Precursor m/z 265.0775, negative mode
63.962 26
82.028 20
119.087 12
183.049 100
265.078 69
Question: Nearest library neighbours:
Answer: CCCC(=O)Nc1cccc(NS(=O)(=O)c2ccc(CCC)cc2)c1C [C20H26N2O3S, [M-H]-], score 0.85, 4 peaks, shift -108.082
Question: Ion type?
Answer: [M-H]-
Question: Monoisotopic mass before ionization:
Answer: 266.0837
Question: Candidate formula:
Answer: C11H14N4O2S
Question: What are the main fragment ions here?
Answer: 183.049 C9H11O2S-; 119.087 C9H11-; 82.028 C2H2N4-; 63.962 O2S-
Question: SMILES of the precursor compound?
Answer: n1cn[nH]c1NS(=O)(=O)c1c(C)cc(C)cc1C
Question: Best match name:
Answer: 2,4,6-trimethyl-N-(1H-1,2,4-triazol-3-yl)benzene-1-sulfonamide
Question: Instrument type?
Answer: Orbitrap ID-X
Question: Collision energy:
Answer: stepped or merged NCE 20/30/60
